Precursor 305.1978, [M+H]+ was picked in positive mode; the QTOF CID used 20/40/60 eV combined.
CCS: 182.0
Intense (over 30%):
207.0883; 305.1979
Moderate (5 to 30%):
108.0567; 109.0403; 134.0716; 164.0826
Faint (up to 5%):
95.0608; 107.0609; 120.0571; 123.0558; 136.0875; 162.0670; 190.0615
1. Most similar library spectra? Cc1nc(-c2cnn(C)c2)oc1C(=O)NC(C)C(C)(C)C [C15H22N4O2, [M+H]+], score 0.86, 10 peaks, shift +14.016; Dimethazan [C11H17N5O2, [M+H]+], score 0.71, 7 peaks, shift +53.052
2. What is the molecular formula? C16H24N4O2
3. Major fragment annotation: 207.0883 C9H11N4O2+; 164.0826 C8H10N3O+; 162.0670 C8H8N3O+; 134.0716 C7H8N3+; 109.0403 C5H5N2O+
4. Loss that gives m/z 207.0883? C7H14
5. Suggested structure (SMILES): Cc1nc(-c2cnn(C)c2)oc1C(=O)NC(C)(C)C(C)(C)C
6. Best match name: 4-methyl-2-(1-methyl-1H-pyrazol-4-yl)-N-(2,3,3-trimethylbutan-2-yl)-1,3-oxazole-5-carboxamide
